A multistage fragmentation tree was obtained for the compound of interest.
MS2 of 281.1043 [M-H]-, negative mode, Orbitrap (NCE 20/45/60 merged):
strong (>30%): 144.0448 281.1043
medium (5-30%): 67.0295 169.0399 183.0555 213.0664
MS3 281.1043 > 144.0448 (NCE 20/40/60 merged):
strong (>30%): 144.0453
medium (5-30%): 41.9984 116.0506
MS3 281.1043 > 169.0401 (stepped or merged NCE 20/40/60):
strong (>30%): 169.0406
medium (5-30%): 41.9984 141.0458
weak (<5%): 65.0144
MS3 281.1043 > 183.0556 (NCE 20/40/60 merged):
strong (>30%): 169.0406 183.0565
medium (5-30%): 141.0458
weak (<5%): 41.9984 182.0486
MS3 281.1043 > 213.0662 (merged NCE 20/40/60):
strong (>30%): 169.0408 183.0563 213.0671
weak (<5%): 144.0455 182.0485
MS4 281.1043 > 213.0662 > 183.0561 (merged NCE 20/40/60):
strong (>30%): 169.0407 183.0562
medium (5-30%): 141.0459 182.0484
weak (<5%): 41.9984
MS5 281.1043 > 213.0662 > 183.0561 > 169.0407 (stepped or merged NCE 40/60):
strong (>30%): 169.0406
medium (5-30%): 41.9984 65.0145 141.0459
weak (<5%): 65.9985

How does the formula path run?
C15H13N4O2- -(C6H7N3O)-> C9H6NO-
C15H13N4O2- -(C5H8N2O)-> C10H5N2O-
C15H13N4O2- -(C4H6N2O)-> C11H7N2O-
C15H13N4O2- -(C3H4N2)-> C12H9N2O2- -(CH2O)-> C11H7N2O- -(CH2)-> C10H5N2O-
FORMULA	C15H14N4O2
SMILES	O=C(NCCn1ccnc1)c1c[nH]c(=O)c2ccccc12
NAME	EiM08-40244
